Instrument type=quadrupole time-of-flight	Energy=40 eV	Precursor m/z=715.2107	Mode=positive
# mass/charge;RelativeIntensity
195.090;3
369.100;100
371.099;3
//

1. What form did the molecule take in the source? [2M+Na]+
2. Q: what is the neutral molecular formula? C16H18N4O3S
3. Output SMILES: CCc1nc(CS(=O)(=O)c2nccn2-c2ccc(C)cc2C)no1
